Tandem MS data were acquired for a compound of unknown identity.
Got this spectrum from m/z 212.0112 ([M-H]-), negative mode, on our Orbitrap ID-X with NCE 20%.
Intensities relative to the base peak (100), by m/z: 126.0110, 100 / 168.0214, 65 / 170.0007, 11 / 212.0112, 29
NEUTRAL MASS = 213.0193
NEUTRAL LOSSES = C2H2O (ketene) to 170.0007, CO2 (carbon dioxide) to 168.0214
FORMULA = C9H8ClNO3
NAME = 2-acetamido-4-chlorobenzoic acid
SMILES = CC(=O)Nc1cc(Cl)ccc1C(=O)O
